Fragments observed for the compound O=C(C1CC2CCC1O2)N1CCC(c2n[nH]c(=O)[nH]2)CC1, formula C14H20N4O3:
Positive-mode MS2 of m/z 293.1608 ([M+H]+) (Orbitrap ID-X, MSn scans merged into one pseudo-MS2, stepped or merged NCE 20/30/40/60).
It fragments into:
- Large: 79.0541 / 169.1084 / 293.1610
- Medium: 81.0334 / 97.0647 / 152.0818 / 167.0927 / 195.0876
